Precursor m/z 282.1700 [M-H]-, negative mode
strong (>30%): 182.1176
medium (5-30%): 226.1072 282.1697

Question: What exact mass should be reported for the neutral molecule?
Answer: 283.1784
Question: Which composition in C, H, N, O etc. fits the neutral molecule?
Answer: C15H25NO4
Question: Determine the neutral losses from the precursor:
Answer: C4H8 (butene) to 226.1072, C5H8O2 (a Boc group, as isobutene + CO2) to 182.1176
Question: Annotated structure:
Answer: CC(C)(C)OC(=O)N1CCC2(CCC(C(=O)O)CC2)C1
Question: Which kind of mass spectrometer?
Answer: Orbitrap ID-X
Question: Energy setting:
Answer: 45% (normalized)
